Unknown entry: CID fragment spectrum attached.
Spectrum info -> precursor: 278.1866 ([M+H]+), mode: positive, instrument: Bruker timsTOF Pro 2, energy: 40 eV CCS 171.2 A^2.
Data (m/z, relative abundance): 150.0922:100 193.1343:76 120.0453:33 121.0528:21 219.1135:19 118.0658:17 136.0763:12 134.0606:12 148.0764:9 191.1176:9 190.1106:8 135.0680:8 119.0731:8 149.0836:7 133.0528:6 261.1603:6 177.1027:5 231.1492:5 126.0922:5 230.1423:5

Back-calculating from [M+H]+, 278.1866 - 1.0073 yields a neutral mass of 277.1793 Da.
Accurate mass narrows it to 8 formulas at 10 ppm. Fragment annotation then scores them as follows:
C15H23N3O2 +1.1 ppm, 100%
C8H23N9S -1.4 ppm, 7%
C10H24ClN7 +4.2 ppm, 85%
C13H28NO3P -4.9 ppm, 8%
C8H20FN9O +6.6 ppm, 80%
Only C15H23N3O2 explains m/z 231.1492, assigning it to C14H19N2O+; C10H24ClN7 does not.
Since C15H23N3O2 explains more fragment intensity than any rival, it was chosen (+1.1 ppm, RDBE 6).
Interpretation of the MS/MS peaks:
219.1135 C12H15N2O2+, loss of C3H9N
193.1343 C11H17N2O+, loss of C4H7NO
150.0922 C9H12NO+, loss of C6H12N2O
121.0528 C7H7NO+, loss of C8H17N2O
120.0453 C7H6NO+, loss of C8H18N2O
Fragment-to-structure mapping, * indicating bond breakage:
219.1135 *C(=O)N1CCN(c2ccccc2OC)CC1
193.1343 *N1CCN(c2ccccc2OC)CC1
121.0528 *N(*)c1ccccc1OC
120.0453 *N(*)c1ccccc1OC
The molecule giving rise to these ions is c1(N2CCN(C(=O)C(C)CN)CC2)ccccc1OC (C15H23N3O2).
A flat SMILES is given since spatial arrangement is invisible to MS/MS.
